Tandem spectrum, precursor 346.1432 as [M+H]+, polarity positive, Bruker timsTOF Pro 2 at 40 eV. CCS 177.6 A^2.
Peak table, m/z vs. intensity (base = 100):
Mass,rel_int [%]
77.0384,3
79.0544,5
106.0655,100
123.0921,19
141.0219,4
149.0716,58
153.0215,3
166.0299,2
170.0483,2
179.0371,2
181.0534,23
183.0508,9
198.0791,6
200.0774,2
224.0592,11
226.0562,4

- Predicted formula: C17H20ClN5O
- Structure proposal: Cc1cccnc1CNC(=O)NC1CCN(c2ncccc2Cl)C1
- Any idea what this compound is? 3-[1-(3-chloropyridin-2-yl)pyrrolidin-3-yl]-1-[(3-methylpyridin-2-yl)methyl]urea
